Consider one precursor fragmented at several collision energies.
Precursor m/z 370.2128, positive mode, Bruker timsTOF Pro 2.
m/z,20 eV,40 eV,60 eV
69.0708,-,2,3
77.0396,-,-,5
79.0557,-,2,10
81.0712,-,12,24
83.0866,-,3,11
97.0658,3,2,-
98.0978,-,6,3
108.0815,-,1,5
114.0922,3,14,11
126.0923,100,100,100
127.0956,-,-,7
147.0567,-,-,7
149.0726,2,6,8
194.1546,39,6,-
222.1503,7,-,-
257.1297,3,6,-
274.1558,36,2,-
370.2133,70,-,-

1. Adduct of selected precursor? [M+H]+
2. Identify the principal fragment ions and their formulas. 274.1558 C15H20N3O2+, 194.1546 C12H20NO+, 126.0923 C7H12NO+, 114.0922 C6H12NO+, 83.0866 C6H11+, 81.0712 C6H9+, 79.0557 C6H7+
3. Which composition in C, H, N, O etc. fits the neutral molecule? C21H27N3O3
4. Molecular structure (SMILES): Cc1cc(-c2noc(C3CCC(NC(=O)C4CCCC4)CC3)n2)ccc1O
5. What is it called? N-{4-[3-(4-hydroxy-3-methylphenyl)-1,2,4-oxadiazol-5-yl]cyclohexyl}cyclopentanecarboxamide
